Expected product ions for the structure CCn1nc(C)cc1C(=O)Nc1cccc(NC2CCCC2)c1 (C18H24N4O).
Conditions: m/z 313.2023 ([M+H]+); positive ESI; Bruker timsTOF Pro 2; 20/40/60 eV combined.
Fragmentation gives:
mz=83.061 int=13 (C4H7N2+) / mz=92.050 int=10 (C6H6N+) / mz=109.040 int=89 (C5H5N2O+) / mz=111.092 int=45 (C6H11N2+) / mz=135.056 int=6 (C7H7N2O+) / mz=137.071 int=17 (C7H9N2O+) / mz=245.140 int=100 (C13H17N4O+) / mz=313.203 int=22 (C18H25N4O+)
CCS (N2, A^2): 189.1
